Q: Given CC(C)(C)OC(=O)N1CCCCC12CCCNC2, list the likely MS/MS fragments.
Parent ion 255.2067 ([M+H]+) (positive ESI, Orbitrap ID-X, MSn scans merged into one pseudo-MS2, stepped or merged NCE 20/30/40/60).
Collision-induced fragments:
44.049:3 [C2H6N+]; 55.054:6 [C4H7+]; 56.049:3 [C3H6N+]; 58.065:5 [C3H8N+]; 67.054:7 [C5H7+]; 70.065:7 [C4H8N+]; 72.081:5 [C4H10N+]; 79.054:6 [C6H7+]; 82.065:4 [C5H8N+]; 93.070:4 [C7H9+]; 96.081:14 [C6H10N+]; 110.096:13 [C7H12N+]; 138.128:74 [C9H16N+]; 155.154:100 [C9H19N2+]; 199.144:65 [C10H19N2O2+]; 255.207:8 [C14H27N2O2+]
